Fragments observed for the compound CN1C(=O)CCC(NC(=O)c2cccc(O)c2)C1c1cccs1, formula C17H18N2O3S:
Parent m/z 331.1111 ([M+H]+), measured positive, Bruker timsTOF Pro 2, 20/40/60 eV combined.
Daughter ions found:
65.0389:63[C5H5+] 68.0496:59[C4H6N+] 81.0447:60 93.0336:488[C6H5O+] 96.0681:101[C5H8N2+] 97.0107:181[C5H5S+] 121.0288:927[C7H5O2+] 139.0455:50[C7H9NS+] 193.0802:999[C10H13N2S+] 194.0642:959[C10H12NOS+] 196.0631:63[C12H8N2O+] 331.1121:43[C17H19N2O3S+]
Ion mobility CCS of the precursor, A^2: 179.2
